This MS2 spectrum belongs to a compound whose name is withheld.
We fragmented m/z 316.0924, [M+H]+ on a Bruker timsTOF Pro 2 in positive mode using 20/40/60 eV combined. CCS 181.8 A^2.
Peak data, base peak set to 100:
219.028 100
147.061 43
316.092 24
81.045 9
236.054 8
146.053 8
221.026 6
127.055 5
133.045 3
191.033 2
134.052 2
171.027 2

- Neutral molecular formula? C16H14FN3OS
- What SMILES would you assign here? Cc1sc(C(=O)NCc2ncc[nH]2)cc1-c1ccc(F)cc1
